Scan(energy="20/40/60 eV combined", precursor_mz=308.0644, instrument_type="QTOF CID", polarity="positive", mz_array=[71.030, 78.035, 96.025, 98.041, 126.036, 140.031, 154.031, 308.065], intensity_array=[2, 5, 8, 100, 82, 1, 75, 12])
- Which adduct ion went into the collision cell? [M+H]+
- Which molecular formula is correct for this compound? C14H8F3N3O2
- Output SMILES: c1(F)ccc(-c2noc(Cn3cc(F)ccc3=O)n2)cc1F
